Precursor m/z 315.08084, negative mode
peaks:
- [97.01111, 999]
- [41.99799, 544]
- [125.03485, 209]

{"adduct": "[M-H]-", "formula": "C16H16N2O3S", "fragments": "97.01111 C5H5S-; 41.99799 CNO-", "diagnostic_ions": "41.99799 = cyanate", "smiles": "Cc1csc(C(=O)NCc2ccc(-c3c(C)noc3C)o2)c1", "instrument": "Orbitrap ID-X", "collision_energy": "30% (normalized)"}
